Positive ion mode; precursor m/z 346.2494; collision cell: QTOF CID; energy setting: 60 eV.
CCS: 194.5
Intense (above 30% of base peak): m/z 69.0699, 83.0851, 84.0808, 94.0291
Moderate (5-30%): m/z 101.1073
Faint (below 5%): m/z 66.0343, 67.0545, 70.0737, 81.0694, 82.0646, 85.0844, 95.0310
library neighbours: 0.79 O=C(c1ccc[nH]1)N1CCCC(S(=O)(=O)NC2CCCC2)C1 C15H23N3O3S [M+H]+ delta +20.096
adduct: [M+H]+
formula: C20H31N3O2
smiles: CC(C)C1CCC(C(=O)N2CCC(NC(=O)c3ccc[nH]3)CC2)CC1
name: N-{1-[(1r,4r)-4-(propan-2-yl)cyclohexanecarbonyl]piperidin-4-yl}-1H-pyrrole-2-carboxamide
